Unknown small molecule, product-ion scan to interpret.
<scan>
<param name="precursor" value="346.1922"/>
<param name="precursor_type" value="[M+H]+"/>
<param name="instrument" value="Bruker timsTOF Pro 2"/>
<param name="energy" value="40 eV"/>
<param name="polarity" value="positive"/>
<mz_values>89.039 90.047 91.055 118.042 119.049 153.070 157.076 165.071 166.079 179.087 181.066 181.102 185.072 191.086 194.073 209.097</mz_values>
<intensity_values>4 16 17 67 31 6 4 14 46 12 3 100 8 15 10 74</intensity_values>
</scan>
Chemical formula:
C22H23N3O
Can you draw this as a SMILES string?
O=C(c1cccc(Cn2ccnc2)c1)N1CCCC1Cc1ccccc1
